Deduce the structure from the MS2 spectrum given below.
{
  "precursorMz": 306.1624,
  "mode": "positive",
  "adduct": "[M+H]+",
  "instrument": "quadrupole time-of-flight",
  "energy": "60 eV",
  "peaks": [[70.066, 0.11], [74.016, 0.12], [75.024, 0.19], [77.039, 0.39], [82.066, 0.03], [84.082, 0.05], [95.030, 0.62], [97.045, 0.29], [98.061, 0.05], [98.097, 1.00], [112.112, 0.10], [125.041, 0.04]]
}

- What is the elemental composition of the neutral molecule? C16H20FN3O2
- Give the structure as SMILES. CC1CC(c2nc(COc3ccccc3F)no2)CCN1C
- Molecule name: (2S,4S)-4-{3-[(2-fluorophenoxy)methyl]-1,2,4-oxadiazol-5-yl}-1,2-dimethylpiperidine
